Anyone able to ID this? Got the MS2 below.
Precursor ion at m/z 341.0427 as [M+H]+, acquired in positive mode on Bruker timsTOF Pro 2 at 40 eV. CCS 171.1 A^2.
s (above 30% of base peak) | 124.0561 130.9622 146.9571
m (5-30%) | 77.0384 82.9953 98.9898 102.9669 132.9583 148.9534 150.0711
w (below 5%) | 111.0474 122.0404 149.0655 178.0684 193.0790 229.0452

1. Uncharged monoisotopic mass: 340.0352
2. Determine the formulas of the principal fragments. 150.0711 C9H9FN+; 146.9571 C4H3O2S2+; 130.9622 C4H3OS2+; 124.0561 C7H7FN+; 122.0404 C7H5FN+; 102.9669 C3H3S2+; 82.9953 C4H3S+; 77.0384 C6H5+
3. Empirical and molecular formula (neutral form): C14H13FN2O3S2
4. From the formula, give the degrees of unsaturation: 9
5. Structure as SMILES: c1(F)ccccc1N1CCC(NS(=O)(=O)c2cccs2)C1=O
